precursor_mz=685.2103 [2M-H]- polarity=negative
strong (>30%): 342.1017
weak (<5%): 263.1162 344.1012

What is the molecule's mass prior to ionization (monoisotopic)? 343.1090
Which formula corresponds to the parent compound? C15H21NO6S
Can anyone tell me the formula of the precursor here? C30H41N2O12S2-
Assign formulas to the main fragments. 342.1017 C15H20NO6S-
Determine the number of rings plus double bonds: 6
Compound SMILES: CC1(NC(=O)c2ccc(CS(C)(=O)=O)o2)CCCCC1C(=O)O
Identified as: 2-[5-(methanesulfonylmethyl)furan-2-amido]-2-methylcyclohexane-1-carboxylic acid
MS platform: Bruker timsTOF Pro 2
Energy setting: 40 eV
CCS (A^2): 267.6
